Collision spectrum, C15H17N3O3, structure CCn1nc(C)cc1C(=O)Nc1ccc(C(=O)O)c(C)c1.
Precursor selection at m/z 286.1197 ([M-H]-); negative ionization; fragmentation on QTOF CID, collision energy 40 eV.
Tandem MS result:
MZ <- c(68.0503, 81.0460, 132.0456, 176.0358, 214.0984)
intensity <- c(3, 100, 89, 7, 3)
label <- c(NA, "C4H5N2-", "C8H6NO-", "C9H6NO3-", "C12H12N3O-")
Collision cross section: 172.4
